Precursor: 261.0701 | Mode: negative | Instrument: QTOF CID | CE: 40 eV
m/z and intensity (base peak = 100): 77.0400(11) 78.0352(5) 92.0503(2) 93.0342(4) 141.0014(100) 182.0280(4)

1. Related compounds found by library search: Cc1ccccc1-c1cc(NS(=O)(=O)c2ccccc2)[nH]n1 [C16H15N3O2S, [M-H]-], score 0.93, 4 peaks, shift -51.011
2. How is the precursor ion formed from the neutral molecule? [M-H]-
3. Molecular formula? C13H14N2O2S
4. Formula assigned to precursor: C13H13N2O2S-
5. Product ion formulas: 182.0280 C8H8NO2S-, 141.0014 C6H5O2S-, 78.0352 C5H4N-, 77.0400 C6H5-
6. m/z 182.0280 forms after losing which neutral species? C5H5N
7. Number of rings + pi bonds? 8
8. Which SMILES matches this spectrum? CC(NS(=O)(=O)c1ccccc1)c1cccnc1
